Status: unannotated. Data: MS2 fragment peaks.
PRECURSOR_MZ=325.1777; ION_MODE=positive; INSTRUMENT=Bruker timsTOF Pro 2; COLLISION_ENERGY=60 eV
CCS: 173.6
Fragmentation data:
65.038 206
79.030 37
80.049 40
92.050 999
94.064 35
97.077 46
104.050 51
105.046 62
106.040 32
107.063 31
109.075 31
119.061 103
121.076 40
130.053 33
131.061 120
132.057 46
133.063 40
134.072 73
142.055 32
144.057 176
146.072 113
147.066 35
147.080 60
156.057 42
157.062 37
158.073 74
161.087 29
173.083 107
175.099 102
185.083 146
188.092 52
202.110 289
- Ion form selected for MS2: [M+H]+
- Identify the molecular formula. C17H20N6O
- Which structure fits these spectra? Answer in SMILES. Cc1cc(C)n(-c2cncc(N(CCO)Cc3cccnc3)n2)n1
